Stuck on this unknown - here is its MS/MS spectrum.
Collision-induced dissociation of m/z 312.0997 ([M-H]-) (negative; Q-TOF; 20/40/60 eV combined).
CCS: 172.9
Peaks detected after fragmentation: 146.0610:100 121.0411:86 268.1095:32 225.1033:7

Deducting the [M-H]- adduct from the precursor gives 312.0997 + 1.0073 = 313.1070 Da.
The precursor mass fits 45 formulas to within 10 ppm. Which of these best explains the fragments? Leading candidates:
C13H16FN3O5 -1.3 ppm, 100%
C16H15N3O4 +2.3 ppm, 100%
C14H20NO5P -3.0 ppm, 100%
C15H20ClNO4 -3.5 ppm, 100%
Rather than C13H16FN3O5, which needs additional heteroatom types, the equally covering C16H15N3O4 is selected (+2.3 ppm, RDBE 11).
Assigned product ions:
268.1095 C15H14N3O2-, loss of carbon dioxide (CO2)
225.1033 C14H13N2O-, loss of C2HNO3
146.0610 C9H8NO-, loss of C7H6N2O3
121.0411 C6H5N2O-, loss of C10H9NO3
Putative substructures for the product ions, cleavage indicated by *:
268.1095 *c1cccc(C(=O)NC(Cc2ccccc2)C(N)=O)n1
225.1033 *c1cccc(C(=O)NC(*)Cc2ccccc2)n1
146.0610 *C(Cc1ccccc1)C(N)=O
121.0411 *NC(=O)c1cccc(*)n1
Spectrum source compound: NC(=O)C(Cc1ccccc1)NC(=O)c1cccc(C(=O)O)n1, C16H15N3O4.
